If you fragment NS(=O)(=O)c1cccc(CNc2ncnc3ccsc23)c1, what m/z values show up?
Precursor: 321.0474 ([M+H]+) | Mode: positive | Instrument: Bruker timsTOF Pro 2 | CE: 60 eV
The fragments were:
strong (>30%): 77.0388 79.0545
medium (5-30%): 106.0656 135.0014 152.0283 164.0282 170.0275 185.0301 211.0333 212.0408 238.0436
weak (<5%): 89.0387 90.0464 124.0094 179.0611 225.0364
CCS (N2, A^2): 174.0
